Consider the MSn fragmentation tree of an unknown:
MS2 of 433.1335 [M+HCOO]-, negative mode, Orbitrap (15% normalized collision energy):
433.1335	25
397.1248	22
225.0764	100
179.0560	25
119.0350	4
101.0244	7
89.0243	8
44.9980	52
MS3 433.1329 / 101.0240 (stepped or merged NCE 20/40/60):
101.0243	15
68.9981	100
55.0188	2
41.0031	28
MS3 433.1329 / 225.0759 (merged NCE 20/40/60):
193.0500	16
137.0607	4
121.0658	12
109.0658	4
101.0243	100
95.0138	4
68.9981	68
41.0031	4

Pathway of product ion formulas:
C18H25O12-, minus C14H20O9 gives C4H5O3-
C18H25O12-, minus C7H12O7 gives C11H13O5-
Chemical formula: C17H24O10
Assigned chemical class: Terpene glycosides
Propose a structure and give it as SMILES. COC(=O)C1=COC(OC2OC(CO)C(O)C(O)C2O)C2C(C)CC(=O)C12
Exam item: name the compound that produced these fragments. Verbenalin
